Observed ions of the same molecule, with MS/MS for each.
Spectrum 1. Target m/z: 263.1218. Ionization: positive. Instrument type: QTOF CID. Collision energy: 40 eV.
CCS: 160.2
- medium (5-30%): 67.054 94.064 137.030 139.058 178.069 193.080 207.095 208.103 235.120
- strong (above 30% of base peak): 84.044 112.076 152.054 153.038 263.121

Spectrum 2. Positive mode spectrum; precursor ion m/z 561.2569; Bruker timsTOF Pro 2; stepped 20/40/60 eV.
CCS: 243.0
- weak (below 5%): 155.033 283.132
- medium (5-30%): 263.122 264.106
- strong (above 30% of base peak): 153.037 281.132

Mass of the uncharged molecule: 280.1251 from 263.1218 as [M+H-H2O]+, 280.1248 from 561.2569 as [2M+H]+.
Molecular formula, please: C14H20N2O2S. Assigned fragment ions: from the [2M+H]+ precursor, 264.106 C14H18NO2S+; 263.122 C14H19N2OS+; 153.037 C8H9OS+. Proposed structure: c1c(C(=O)NC2CCNC(=O)CC2)sc(CC)c1C.
